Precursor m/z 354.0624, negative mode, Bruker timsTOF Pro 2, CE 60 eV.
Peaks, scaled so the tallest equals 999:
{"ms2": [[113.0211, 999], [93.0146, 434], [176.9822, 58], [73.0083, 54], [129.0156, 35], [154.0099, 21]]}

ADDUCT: [M-H]-
FORMULA: C16H15F2NO4S
SMILES: COC(=O)C(Cc1ccccc1)NS(=O)(=O)c1cc(F)cc(F)c1
